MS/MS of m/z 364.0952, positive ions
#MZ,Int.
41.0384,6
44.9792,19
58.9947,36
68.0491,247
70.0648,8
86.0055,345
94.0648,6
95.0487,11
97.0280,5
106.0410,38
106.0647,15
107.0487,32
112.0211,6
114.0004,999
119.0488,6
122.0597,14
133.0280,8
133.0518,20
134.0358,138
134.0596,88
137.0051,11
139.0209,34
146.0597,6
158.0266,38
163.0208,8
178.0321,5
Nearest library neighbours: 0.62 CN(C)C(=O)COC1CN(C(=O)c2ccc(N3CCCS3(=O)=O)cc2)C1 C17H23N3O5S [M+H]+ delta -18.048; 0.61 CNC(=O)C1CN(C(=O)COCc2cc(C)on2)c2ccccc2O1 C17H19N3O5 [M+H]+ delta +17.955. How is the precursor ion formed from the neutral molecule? [M+H]+. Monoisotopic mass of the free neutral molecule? 363.0889. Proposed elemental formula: C16H17N3O5S. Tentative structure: CC1=C(C(=O)O)N2C(=O)C(NC(=O)C(N)c3ccc(O)cc3)C2SC1. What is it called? cefadroxil. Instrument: Orbitrap ID-X. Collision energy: 60% (normalized).
